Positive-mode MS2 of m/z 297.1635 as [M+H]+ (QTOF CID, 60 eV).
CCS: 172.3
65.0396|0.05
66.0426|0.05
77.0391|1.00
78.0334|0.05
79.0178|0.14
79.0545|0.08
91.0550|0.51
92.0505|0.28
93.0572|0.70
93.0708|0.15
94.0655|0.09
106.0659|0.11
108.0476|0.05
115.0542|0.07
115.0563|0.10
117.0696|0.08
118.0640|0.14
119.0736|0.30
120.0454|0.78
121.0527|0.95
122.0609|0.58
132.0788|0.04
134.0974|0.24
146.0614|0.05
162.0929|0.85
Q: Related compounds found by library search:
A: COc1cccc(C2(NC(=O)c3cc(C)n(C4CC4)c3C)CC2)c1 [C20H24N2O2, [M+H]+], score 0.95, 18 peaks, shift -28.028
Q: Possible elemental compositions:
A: C15H24N2O2S (+1.3 ppm), C14H29ClO2S (-4.9 ppm), C8H21FN8OS (+6.5 ppm), C12H26Cl2N4 (+9.4 ppm); 23 CHNOPSFCl formulas within 10 ppm
Q: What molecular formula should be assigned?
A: C15H24N2O2S
Q: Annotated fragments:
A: 121.0527 C7H7NO+, 119.0736 C8H9N+, 118.0640 C8H8N+, 106.0659 C7H8N+, 93.0572 C6H7N+, 92.0505 C6H6N+, 91.0550 C7H7+, 77.0391 C6H5+
Q: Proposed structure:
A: CSC(CO)C(C)NC(=O)c1cc(C)n(C2CC2)c1C
